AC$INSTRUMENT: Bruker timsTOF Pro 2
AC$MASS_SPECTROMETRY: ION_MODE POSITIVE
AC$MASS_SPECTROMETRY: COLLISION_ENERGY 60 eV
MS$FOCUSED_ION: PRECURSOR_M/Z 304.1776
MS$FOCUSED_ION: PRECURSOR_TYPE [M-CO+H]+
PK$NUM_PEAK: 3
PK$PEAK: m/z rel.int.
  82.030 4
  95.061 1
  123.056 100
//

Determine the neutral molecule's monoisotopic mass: 331.1644
Elemental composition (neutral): C16H21N5O3
Proposed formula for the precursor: C15H22N5O2+
Which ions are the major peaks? 123.056 C6H7N2O+, 82.030 C4H4NO+
What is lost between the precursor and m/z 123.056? C9H15N3O
Record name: N-[(furan-2-yl)methyl]-2-{[(2R,3R)-1-methyl-2-(1-methyl-1H-pyrazol-5-yl)-5-oxopyrrolidin-3-yl]amino}acetamide
Tentative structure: CN1C(=O)CC(NCC(=O)NCc2ccco2)C1c1ccnn1C
